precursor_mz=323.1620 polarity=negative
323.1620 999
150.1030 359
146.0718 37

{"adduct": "[M-H]-", "candidate_formulas": "C13H25FN2O6 (-1.2 ppm), C9H21F5N6O (-1.3 ppm), C17H20N6O (-1.8 ppm), C15H29ClO5 (-3.3 ppm), C19H29ClS (+4.4 ppm); 18 CHNOPSFCl formulas within 5 ppm", "formula": "C17H20N6O", "smiles": "Cc1cc(NC(=O)N2CCCC(c3cn[nH]c3)C2)cn2ccnc12", "instrument": "Orbitrap ID-X", "collision_energy": "NCE 20"}
